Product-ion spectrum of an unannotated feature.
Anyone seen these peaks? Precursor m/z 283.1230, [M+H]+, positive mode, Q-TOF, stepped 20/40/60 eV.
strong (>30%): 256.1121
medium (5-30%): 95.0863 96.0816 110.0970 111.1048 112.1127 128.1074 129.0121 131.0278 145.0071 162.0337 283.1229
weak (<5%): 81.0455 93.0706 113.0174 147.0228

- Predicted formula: C12H18N4O2S
- Which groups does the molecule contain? nitrile; sulfonamide; imidazole
- SMILES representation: Cc1ncc(S(=O)(=O)NC2(C#N)CCCC(C)C2)[nH]1
